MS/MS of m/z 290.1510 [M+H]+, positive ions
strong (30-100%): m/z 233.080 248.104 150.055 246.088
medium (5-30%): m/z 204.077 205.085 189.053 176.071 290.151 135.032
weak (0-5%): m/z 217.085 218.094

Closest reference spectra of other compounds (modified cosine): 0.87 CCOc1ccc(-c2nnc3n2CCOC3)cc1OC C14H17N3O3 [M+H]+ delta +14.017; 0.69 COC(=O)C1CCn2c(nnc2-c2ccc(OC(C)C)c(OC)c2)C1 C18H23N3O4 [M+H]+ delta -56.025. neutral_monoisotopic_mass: 289.1426. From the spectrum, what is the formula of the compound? C15H19N3O3. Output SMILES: CCCOc1ccc(-c2nnc3n2CCOC3)cc1OC. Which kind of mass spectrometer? Bruker timsTOF Pro 2. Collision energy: 40 eV. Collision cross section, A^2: 171.7.
